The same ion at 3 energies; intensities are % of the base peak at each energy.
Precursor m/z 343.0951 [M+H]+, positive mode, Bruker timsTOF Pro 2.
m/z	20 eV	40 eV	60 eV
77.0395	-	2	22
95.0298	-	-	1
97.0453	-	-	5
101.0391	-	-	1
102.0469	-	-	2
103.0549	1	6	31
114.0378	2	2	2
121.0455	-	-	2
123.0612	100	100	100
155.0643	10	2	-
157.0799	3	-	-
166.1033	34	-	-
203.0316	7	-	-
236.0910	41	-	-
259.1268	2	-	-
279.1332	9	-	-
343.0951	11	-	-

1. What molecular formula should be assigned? C15H19FN2O2S2
2. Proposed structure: Cc1ccc(CS(=O)(=O)N(C)CCc2ncc(C)s2)c(F)c1
